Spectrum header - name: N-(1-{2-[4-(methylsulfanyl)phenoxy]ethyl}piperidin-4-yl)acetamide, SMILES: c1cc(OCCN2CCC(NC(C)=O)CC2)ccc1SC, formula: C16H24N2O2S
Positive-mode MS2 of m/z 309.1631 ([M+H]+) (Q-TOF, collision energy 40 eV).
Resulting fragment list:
<peak mz="82.065" i="57"/> C5H8N+|<peak mz="83.073" i="69"/> C5H9N+|<peak mz="96.081" i="100"/> C6H10N+|<peak mz="110.097" i="36"/> C7H12N+|<peak mz="111.027" i="17"/> C6H7S+|<peak mz="111.105" i="51"/> C7H13N+|<peak mz="120.057" i="19"/> C8H8O+|<peak mz="126.092" i="23"/> C7H12NO+|<peak mz="139.022" i="28"/> C7H7OS+|<peak mz="167.053" i="27"/> C9H11OS+|<peak mz="196.079" i="17"/> C10H14NOS+|<peak mz="250.126" i="53"/> C14H20NOS+
